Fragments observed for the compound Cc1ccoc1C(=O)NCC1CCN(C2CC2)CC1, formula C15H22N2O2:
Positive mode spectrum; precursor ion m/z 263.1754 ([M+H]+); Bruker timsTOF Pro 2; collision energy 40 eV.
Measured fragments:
strong (>30%): 138.1281 [C9H16N+] 109.0287 [C6H5O2+]
medium (5-30%): 96.0810 [C6H10N+]
weak (<5%): 136.1123 [C9H14N+] 110.0954 [C7H12N+] 109.0890 [C7H11N+] 108.0810 [C7H10N+] 98.0966 [C6H12N+] 94.0652 [C6H8N+] 84.0809 [C5H10N+]
Collision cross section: 158.6
